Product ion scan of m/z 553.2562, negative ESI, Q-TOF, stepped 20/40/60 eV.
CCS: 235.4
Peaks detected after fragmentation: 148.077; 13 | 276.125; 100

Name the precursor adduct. [2M-H]-. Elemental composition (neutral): C15H19NO4. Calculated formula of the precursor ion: C30H37N2O8-. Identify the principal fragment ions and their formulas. 276.125 C15H18NO4-; 148.077 C9H10NO-. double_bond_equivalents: 7. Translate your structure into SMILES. Cc1ccc(C(=O)N2CCC(O)(C(=O)O)CC2)cc1C.
